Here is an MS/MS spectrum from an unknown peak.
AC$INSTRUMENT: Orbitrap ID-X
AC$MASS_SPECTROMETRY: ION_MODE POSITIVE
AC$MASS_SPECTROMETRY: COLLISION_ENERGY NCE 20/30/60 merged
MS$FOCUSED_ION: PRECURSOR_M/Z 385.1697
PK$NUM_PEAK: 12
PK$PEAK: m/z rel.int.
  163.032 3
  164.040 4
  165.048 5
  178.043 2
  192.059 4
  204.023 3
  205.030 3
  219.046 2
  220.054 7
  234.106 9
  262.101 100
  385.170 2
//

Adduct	[M+H]+
Formula	C20H24N4O2S
Groups	amide; methoxy; thioether; benzene ring
Smiles	COc1ccccc1NC(=O)CSc1nnc2c(n1)C1(C)CCC2C1(C)C
